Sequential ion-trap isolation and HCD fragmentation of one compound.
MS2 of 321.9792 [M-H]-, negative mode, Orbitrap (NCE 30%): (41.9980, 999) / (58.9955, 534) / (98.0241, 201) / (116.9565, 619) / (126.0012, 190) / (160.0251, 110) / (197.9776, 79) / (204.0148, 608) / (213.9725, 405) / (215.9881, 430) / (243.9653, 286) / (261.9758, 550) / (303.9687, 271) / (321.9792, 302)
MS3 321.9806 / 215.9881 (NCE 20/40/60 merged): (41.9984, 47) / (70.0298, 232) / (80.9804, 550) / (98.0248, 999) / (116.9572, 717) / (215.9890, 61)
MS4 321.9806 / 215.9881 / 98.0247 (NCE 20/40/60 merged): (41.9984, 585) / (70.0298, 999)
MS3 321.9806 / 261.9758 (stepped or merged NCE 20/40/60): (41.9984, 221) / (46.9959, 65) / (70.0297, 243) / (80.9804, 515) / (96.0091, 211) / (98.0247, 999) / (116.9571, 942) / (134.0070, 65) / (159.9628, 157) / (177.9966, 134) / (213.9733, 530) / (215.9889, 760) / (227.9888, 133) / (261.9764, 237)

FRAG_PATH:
C11H13ClNO2S3-, minus C3H6S2 gives C8H7ClNO2S-, minus C4H3ClS gives C4H4NO2-
C11H13ClNO2S3-, minus C2H4S gives C9H9ClNO2S2-
{"formula": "C11H14ClNO2S3", "smiles": "O=C(NCC1(O)CSCCSC1)c1ccc(Cl)s1"}
